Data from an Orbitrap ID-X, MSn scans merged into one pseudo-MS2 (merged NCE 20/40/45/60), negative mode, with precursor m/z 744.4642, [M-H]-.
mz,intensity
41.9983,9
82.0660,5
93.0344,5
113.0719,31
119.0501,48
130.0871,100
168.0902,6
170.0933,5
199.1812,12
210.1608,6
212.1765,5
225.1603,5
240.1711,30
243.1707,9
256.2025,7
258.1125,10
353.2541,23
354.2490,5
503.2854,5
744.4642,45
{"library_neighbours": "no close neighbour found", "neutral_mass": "745.4738", "formula": "C38H63N7O8", "diagnostic_ions": "41.9983 = cyanate", "class": "Carboxylic acids and derivatives / Amino acids, peptides, and analogues", "groups": "carboxylic acid; amide; phenol; primary amine; benzene ring; pyrrolidine", "name": "Neuromedin N", "smiles": "CCC(C)C(NC(=O)C(Cc1ccc(O)cc1)NC(=O)C1CCCN1C(=O)C(NC(=O)C(N)CCCCN)C(C)CC)C(=O)NC(CC(C)C)C(=O)O"}
